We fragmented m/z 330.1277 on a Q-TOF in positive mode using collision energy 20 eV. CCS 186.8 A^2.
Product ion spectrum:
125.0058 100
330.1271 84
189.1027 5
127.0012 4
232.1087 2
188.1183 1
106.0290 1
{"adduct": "[M+H]+", "neutral_mass": "329.1198", "formula": "C17H19N3O2S", "groups": "amide; pyridine; piperidine; thiophene", "smiles": "Cc1ccc(C(=O)NC2CCN(C(=O)c3ccncc3)CC2)s1"}
